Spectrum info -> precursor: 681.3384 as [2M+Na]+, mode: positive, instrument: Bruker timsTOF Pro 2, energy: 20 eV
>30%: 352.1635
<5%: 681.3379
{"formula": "C18H23N3O3", "fragments": "352.1635 C18H23N3NaO3+"}
